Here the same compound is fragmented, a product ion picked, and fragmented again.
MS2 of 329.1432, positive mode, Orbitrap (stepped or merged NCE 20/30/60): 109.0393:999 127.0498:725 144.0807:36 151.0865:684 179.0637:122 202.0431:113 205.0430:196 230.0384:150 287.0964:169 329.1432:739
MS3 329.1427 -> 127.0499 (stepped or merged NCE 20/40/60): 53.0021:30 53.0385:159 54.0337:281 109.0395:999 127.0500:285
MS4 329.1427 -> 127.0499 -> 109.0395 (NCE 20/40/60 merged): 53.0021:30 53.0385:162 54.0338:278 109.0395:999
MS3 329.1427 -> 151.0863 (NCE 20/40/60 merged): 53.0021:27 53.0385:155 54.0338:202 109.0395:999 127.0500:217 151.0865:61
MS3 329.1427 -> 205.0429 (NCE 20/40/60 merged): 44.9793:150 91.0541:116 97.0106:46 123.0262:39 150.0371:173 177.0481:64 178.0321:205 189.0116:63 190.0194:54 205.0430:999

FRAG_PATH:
C17H21N4OS+ -(C9H10N2S)-> C8H11N2O+
C17H21N4OS+ -(C7H12N2)-> C10H9N2OS+
{"adduct": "[M+H]+", "formula": "C17H20N4OS", "smiles": "Cc1cc(C(=O)Nc2nc3c(C)ccc(C)c3s2)n(C(C)C)n1"}
